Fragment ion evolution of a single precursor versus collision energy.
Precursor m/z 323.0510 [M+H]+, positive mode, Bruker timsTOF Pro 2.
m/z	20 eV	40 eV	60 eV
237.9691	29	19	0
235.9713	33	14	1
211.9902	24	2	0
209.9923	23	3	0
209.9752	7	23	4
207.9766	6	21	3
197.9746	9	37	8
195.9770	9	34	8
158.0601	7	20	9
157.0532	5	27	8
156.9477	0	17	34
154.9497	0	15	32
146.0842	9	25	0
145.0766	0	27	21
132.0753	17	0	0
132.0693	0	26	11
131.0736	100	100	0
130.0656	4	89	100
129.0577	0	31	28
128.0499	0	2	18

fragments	154.9497 C6H4Br+
formula	C13H15BrN4O
smiles	Cc1c(C(=O)NC(C)C)nnn1-c1cccc(Br)c1
